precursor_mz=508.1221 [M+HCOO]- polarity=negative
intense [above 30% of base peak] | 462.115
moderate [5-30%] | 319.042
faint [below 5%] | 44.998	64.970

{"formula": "C21H25N3O5S2", "fragments": "462.115 C21H24N3O5S2-, 319.042 C11H15N2O5S2-", "neutral_losses": "CH2O2 (formic acid from the adduct) to 462.115", "groups": "methoxy; aniline nitrogen; sulfonamide; benzene ring; indole", "smiles": "COc1ccc(N2CCCCS2(=O)=O)cc1S(=O)(=O)NCCc1c[nH]c2ccccc12", "instrument": "Orbitrap ID-X", "collision_energy": "NCE 20%"}
